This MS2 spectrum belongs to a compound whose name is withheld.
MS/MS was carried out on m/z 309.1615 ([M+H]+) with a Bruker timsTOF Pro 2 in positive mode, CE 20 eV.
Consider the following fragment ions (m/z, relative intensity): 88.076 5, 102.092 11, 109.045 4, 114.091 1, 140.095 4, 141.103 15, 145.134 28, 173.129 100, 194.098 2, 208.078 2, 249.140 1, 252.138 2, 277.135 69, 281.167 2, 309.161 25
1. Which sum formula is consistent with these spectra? C16H21FN2O3
2. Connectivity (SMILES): COCCN1CCCN(C(=O)Cc2ccc(F)cc2)CC1=O
